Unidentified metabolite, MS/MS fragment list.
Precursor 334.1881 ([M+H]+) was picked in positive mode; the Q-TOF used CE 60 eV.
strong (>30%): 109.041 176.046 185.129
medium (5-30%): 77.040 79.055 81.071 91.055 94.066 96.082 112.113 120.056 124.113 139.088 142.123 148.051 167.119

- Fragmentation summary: 185.129 C9H17N2O2+, 176.046 C8H6N3O2+, 167.119 C9H15N2O+, 124.113 C8H14N+, 120.056 C6H6N3+, 112.113 C7H14N+, 96.082 C6H10N+, 79.055 C6H7+
- Assigned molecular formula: C16H23N5O3
- Note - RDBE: 8
- Tentative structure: c1(C(=O)NC2(CCO)CCN(C)CC2)cc(-c2ccn(C)n2)on1
